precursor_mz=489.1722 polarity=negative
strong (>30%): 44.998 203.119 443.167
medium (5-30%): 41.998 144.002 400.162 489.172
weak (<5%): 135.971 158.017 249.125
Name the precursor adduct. [M+HCOO]-. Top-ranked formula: C23H26ClFN4O2. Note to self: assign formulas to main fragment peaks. 443.167 C23H25ClFN4O2-, 203.119 C12H15N2O-, 144.002 C6H4ClFN-, 41.998 CNO-. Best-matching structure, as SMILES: c1ccc(C2(C(N)=O)CCN(C(=O)NC3CCN(c4ccc(Cl)c(F)c4)C3)CC2)cc1. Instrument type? Orbitrap ID-X. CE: stepped or merged NCE 15/20/60.
